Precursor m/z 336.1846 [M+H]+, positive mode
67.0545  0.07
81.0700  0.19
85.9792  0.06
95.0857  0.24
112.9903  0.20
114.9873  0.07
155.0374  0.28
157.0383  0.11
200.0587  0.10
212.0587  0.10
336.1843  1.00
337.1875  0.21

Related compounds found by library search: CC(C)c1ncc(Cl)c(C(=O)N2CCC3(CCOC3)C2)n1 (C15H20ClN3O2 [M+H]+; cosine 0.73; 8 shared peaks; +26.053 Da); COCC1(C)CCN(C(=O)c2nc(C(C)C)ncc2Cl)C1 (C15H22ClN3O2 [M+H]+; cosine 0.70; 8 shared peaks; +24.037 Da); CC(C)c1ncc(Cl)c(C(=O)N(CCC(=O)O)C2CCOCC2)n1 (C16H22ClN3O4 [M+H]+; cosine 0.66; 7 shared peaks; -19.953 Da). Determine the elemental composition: C18H26ClN3O. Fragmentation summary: 212.0587 C9H11ClN3O+; 155.0374 C7H8ClN2+; 112.9903 C4H2ClN2+; 95.0857 C7H11+; 81.0700 C6H9+. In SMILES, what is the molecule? CC(C)c1ncc(Cl)c(C(=O)N2CCCCC3CCCCC32)n1. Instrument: Bruker timsTOF Pro 2. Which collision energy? stepped 20/40/60 eV. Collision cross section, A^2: 178.4.
